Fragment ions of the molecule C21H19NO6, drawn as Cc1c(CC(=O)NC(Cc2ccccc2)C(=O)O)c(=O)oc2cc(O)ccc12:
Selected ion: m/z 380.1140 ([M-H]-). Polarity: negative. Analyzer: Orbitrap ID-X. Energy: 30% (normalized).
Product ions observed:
strong (>30%): 135.0441 164.0704 189.0542 215.0334
medium (5-30%): 82.0290 109.0286 117.0337 147.0439 187.0387 200.0702 336.1221
weak (<5%): 190.0495
